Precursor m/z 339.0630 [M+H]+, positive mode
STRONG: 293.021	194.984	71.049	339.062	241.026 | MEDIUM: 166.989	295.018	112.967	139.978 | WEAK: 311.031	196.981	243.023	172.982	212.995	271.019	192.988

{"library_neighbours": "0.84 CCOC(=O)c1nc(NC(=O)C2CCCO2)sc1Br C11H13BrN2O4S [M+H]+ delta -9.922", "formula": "C12H13F3N2O4S", "fragments": "311.031 C10H10F3N2O4S+; 293.021 C10H8F3N2O3S+; 241.026 C7H8F3N2O2S+; 194.984 C5H2F3N2OS+; 166.989 C4H2F3N2S+; 71.049 C4H7O+", "neutral_losses": "C2H4 (ethylene) to 311.031, C2H6O (ethanol) to 293.021", "smiles": "CCOC(=O)c1nc(NC(=O)C2CCCO2)sc1C(F)(F)F", "instrument": "Bruker timsTOF Pro 2", "collision_energy": "20/40/60 eV combined", "ccs": "169.0"}
